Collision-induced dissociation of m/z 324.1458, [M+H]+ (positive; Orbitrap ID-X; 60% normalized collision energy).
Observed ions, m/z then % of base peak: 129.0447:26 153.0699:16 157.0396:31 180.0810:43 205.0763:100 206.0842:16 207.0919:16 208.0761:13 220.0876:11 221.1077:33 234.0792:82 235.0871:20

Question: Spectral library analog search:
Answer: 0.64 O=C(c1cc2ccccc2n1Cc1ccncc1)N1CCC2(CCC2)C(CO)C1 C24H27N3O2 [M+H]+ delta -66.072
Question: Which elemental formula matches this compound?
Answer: C17H17N5O2
Question: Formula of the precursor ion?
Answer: C17H18N5O2+
Question: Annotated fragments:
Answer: 208.0761 C14H10NO+, 180.0810 C13H10N+
Question: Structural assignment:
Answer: COC(C(=O)Nc1cccc(-c2nnnn2C)c1)c1ccccc1
